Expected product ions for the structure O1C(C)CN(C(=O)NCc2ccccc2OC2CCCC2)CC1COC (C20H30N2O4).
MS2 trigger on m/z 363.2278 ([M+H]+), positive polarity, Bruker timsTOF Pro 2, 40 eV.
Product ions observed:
ABUNDANT, >30%: 107.049 [C7H7O+] | LESS ABUNDANT, 5-30%: 77.039 [C6H5+]; 114.092 [C6H12NO+]; 128.071 [C6H10NO2+]; 146.118 [C7H16NO2+] | LOW ABUNDANCE, <5%: 70.065 [C4H8N+]; 72.081 [C4H10N+]; 79.054 [C6H7+]; 88.075 [C4H10NO+]; 130.087 [C6H12NO2+]; 172.097 [C8H14NO3+]
CCS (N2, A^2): 185.4
